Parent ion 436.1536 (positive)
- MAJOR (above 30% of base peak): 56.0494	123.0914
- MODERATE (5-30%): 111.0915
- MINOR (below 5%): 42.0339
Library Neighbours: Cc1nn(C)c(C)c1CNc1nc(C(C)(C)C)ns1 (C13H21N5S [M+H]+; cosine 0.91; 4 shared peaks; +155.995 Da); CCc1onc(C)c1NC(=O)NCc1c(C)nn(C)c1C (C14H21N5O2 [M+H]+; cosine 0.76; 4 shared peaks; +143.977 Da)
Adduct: [M+H]+
Formula: C23H22ClN5O2
Fragments: 123.0914 C7H11N2+; 111.0915 C6H11N2+; 42.0339 C2H4N+
Rdbe: 15
Smiles: Cc1nn(C)c(C)c1CNC(=O)c1[nH]c2ccccc2c1NC(=O)c1ccc(Cl)cc1
Instrument: Orbitrap ID-X, MSn scans merged into one pseudo-MS2
Collision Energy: merged NCE 15/20/40/60
